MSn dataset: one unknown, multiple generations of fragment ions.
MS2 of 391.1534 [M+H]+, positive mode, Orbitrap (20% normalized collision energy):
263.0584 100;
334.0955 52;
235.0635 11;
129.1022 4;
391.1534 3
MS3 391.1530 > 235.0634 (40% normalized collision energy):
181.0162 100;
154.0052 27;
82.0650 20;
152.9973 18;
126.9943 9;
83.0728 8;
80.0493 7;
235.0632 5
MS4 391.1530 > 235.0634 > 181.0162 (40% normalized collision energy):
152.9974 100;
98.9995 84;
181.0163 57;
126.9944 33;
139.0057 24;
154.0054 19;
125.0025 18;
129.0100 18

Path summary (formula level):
C19H24ClN4O3+ -(C7H12N2O2)-> C12H12ClN2O+ -(C4H6)-> C8H6ClN2O+
1. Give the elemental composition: C19H23ClN4O3
2. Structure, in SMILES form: CN(CC(=O)NC1CC1)C(=O)C1CCN(c2noc3ccc(Cl)cc23)CC1
